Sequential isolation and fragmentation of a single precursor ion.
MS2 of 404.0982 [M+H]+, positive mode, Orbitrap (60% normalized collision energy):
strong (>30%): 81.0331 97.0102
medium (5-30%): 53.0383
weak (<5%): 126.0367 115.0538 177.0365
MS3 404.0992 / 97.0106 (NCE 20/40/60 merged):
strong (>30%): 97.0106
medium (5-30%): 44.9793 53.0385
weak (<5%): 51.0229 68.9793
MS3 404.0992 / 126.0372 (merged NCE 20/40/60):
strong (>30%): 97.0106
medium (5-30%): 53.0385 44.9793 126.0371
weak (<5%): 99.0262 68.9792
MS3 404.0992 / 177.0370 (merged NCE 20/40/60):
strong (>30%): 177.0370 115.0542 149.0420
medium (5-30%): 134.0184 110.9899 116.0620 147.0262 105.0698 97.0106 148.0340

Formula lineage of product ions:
C20H22NO4S2+, minus C15H17NO4S gives C5H5S+
C20H22NO4S2+, minus C14H14O4S gives C6H8NS+
C20H22NO4S2+, minus C10H13NO3S gives C10H9OS+
1. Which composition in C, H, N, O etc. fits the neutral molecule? C20H21NO4S2
2. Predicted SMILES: CS(=O)(=O)c1ccc(CCC(=O)N(Cc2ccsc2)Cc2ccco2)cc1
